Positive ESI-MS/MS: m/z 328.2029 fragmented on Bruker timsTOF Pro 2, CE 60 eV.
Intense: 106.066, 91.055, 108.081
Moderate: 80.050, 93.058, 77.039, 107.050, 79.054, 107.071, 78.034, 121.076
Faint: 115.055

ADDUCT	[M+H]+
FORMULA	C19H25N3O2
FRAGMENTS	108.081 C7H10N+; 106.066 C7H8N+; 93.058 C6H7N+; 91.055 C7H7+; 80.050 C5H6N+
DIAGNOSTIC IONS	91.055 = benzyl/tropylium, 77.039 = phenyl
GROUPS	urea, benzene ring, pyridine
NAME	3-[(2-ethoxyphenyl)methyl]-1-ethyl-1-[1-(pyridin-3-yl)ethyl]urea
SMILES	c1ncccc1C(C)N(CC)C(=O)NCc1ccccc1OCC
